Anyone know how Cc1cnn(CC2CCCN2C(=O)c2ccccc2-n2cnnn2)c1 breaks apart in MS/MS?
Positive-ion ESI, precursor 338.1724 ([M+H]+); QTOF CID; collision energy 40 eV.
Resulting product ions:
# above 30% of base peak
84.081, 145.040
# 5-30%
90.034, 117.045, 186.067, 228.114
# below 5%
200.082
